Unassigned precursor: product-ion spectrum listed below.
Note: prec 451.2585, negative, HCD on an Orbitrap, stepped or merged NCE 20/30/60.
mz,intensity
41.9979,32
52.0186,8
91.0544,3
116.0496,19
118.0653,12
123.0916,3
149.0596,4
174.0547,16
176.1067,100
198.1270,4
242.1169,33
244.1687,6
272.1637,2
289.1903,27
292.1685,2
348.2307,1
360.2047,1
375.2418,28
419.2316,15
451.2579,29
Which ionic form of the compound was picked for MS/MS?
[M-H]-
Based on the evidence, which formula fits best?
C27H36N2O4
Substructure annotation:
ester; amide; methoxy; benzene ring
Predicted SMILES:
COC(=O)C(Cc1ccccc1)NC(=O)C(CC(C)C)NC(=O)c1ccc(C(C)(C)C)cc1
